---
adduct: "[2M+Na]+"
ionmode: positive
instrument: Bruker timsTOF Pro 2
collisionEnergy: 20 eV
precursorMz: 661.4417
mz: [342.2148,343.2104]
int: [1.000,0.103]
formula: C18H29N3O2
fragments: 342.2148 C18H29N3NaO2+
